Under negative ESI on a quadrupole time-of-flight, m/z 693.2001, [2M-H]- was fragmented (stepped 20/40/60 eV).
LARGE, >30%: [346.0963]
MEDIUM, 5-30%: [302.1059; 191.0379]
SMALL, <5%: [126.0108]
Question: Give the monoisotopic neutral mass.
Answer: 347.1037
Question: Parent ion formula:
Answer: C34H35Cl2N6O6-
Question: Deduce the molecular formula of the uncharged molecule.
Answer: C17H18ClN3O3
Question: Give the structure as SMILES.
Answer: Cc1c(C(=O)N2CCCC(C(=O)O)C2)cnn1-c1cccc(Cl)c1
Question: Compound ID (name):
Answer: 1-[1-(3-chlorophenyl)-5-methyl-1H-pyrazole-4-carbonyl]piperidine-3-carboxylic acid
